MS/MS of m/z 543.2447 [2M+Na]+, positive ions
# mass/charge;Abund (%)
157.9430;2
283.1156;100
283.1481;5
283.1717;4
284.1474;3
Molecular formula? C13H16N4O2
Instrument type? Bruker timsTOF Pro 2
Which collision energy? 60 eV
CCS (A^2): 236.2
